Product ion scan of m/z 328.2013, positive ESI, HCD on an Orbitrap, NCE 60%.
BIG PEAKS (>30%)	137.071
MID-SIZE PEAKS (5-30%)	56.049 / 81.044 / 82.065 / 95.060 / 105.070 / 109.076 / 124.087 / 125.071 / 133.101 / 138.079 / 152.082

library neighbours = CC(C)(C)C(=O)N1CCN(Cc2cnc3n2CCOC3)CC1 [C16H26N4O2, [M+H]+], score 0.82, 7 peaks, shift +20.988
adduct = [M+H]+
neutral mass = 327.1947
candidate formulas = C11H29N5O4S (0.0 ppm), C16H29ClF3N (-0.1 ppm), C19H25N3O2 (-2.0 ppm), C10H27FN7O2P (-2.3 ppm), C12H22FN9O (+2.7 ppm); 14 CHNOPSFCl formulas within 5 ppm
formula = C19H25N3O2
smiles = CC(C)c1ccc(CCC(=O)NCc2cnc3n2CCOC3)cc1
name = N-({5H,6H,8H-imidazo[2,1-c][1,4]oxazin-3-yl}methyl)-3-[4-(propan-2-yl)phenyl]propanamide
